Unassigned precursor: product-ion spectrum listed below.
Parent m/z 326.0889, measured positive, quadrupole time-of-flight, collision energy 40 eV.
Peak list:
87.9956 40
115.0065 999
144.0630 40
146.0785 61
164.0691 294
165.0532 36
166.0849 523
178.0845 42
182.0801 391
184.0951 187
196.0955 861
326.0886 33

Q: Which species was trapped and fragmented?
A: [M+H]+
Q: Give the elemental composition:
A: C12H15ClF3N3O2
Q: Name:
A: 2-(4-chloro-1H-pyrazol-1-yl)-1-[4-(hydroxymethyl)-4-(trifluoromethyl)piperidin-1-yl]ethan-1-one
Q: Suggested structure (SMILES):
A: O=C(Cn1cc(Cl)cn1)N1CCC(CO)(C(F)(F)F)CC1
